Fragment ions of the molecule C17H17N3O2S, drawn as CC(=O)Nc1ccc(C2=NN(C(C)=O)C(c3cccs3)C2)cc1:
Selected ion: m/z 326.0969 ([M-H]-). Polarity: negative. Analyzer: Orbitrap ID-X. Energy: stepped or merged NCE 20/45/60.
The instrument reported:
117.0455/17[C7H5N2-] 131.0609/15[C8H7N2-] 133.0766/5[C8H9N2-] 158.0355/7 159.0558/52[C9H7N2O-] 173.0583/5[C9H7N3O-] 173.0715/19[C10H9N2O-] 175.0870/13[C10H11N2O-] 216.0767/6[C11H10N3O2-] 284.0853/6[C15H14N3OS-] 326.0967/100[C17H16N3O2S-]
